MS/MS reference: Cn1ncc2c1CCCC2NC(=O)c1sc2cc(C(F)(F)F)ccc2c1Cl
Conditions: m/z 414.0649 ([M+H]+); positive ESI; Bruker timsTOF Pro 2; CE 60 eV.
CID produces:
77.039  7 C6H5+
91.055  4
93.058  7 C6H7N+
94.066  20 C6H8N+
95.065  7
108.081  8 C7H10N+
119.060  7 C7H7N2+
120.068  10 C7H8N2+
133.077  5
135.092  100 C8H11N2+
234.960  17 C9H3ClF3S+
262.955  23 C10H3ClF3OS+
CCS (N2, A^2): 196.0
